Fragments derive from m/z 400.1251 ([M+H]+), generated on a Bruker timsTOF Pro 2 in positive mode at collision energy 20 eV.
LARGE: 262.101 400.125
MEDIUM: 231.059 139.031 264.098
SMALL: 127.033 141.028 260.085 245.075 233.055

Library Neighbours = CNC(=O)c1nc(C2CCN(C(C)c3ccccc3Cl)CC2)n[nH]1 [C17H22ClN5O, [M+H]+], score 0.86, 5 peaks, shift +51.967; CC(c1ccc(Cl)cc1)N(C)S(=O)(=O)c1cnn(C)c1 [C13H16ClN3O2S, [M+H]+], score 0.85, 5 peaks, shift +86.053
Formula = C21H22ClN3OS
Rdbe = 12
Name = N-{[4-({[1-(2-chlorophenyl)ethyl](methyl)amino}methyl)-1,3-thiazol-2-yl]methyl}benzamide
Smiles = N(Cc1nc(CN(C)C(C)c2ccccc2Cl)cs1)C(=O)c1ccccc1
